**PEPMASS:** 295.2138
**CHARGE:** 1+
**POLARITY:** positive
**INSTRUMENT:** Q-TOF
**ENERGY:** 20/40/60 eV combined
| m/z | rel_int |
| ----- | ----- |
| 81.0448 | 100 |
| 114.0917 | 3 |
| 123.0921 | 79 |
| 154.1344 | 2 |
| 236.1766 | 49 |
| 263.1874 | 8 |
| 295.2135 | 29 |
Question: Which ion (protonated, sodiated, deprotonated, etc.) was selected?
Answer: [M+H]+
Question: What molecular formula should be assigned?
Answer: C15H26N4O2
Question: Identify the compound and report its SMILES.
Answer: CNC(=O)C1(COC)CCCN1Cc1ccn(C(C)C)n1
